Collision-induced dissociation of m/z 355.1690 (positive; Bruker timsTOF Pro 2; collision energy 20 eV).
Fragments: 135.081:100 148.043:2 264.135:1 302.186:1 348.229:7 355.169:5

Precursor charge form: [M+H]+
Composition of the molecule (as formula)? C17H26N2O4S
In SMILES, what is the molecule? COc1ccc(CN(C)C(=O)CC2CS(=O)(=O)CCN2C)cc1C
Name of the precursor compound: N-[(4-methoxy-3-methylphenyl)methyl]-N-methyl-2-(4-methyl-1,1-dioxo-1lambda6-thiomorpholin-3-yl)acetamide
